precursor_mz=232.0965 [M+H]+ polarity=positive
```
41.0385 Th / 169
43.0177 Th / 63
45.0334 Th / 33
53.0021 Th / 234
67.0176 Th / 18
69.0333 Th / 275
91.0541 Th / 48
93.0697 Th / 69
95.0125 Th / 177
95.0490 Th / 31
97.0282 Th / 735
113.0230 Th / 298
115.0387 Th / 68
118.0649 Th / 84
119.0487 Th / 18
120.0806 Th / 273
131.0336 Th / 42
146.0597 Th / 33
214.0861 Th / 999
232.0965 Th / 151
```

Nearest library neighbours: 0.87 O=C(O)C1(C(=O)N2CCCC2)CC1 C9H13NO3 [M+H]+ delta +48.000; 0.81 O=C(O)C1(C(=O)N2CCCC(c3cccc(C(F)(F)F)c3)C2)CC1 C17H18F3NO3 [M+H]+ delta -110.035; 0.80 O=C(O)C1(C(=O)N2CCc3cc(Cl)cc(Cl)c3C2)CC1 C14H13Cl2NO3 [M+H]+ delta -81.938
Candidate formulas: C13H13NO3 (-1.4 ppm), C8H14ClN5O (+2.3 ppm), C5H15ClFN5O2 (-2.6 ppm), C6H13N7OS (-4.4 ppm); 7 CHNOPSFCl formulas within 5 ppm
MolecularFormula: C13H13NO3
From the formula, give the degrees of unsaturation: 8
In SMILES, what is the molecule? O=C(O)C1(C(=O)N2Cc3ccccc3C2)CC1
Which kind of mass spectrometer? Orbitrap ID-X, MSn scans merged into one pseudo-MS2
CE: stepped or merged NCE 20/30/40/60
